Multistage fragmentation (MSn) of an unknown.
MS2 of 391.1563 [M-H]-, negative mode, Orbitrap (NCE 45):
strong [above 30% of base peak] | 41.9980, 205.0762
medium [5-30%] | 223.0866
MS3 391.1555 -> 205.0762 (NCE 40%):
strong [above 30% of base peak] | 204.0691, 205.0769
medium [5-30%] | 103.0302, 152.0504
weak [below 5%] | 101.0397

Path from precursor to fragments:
C25H19N4O- -(C11H10N2O)-> C14H9N2-
Q: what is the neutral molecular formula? C25H20N4O. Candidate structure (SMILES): O=C(NCCc1c[nH]c2ccccc12)c1cc(-c2cccnc2)nc2ccccc12.
